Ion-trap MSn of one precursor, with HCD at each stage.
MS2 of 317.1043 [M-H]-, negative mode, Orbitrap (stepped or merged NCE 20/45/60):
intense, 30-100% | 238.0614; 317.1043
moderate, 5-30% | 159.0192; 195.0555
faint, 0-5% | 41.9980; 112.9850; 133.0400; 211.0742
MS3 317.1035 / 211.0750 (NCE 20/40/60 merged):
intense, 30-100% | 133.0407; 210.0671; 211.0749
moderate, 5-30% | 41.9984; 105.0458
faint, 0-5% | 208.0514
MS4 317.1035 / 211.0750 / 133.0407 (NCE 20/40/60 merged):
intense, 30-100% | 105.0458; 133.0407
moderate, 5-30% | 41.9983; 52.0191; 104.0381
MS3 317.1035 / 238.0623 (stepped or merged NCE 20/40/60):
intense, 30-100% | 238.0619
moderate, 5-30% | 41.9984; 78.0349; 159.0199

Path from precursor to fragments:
C18H13N4O2-, minus C6H4NO gives C12H9N3O-, minus C5H4N gives C7H5N2O-
C18H13N4O2-, minus C5H5N gives C13H8N3O2-
- Proposed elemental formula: C18H14N4O2
- Give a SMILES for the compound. O=C(Nc1ccccc1NC(=O)c1ccncc1)c1ccncc1
- Name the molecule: N,N'-(1,2-Phenylene)diisonicotinamide
